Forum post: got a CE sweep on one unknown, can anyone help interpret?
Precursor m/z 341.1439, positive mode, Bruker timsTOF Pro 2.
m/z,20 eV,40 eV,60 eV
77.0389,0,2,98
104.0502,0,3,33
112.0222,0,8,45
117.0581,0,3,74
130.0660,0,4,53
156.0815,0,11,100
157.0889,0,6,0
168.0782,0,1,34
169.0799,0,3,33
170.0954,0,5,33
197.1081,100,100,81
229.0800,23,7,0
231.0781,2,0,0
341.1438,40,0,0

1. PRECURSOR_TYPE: [M+H]+
2. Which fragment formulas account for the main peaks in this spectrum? 229.0800 C13H13N2S+, 197.1081 C13H13N2+, 104.0502 C7H6N+, 77.0389 C6H5+
3. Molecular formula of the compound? C18H20N4OS
4. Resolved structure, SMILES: Cc1nnc(C(C)SCc2nn(-c3ccccc3)c3c2CCC3)o1
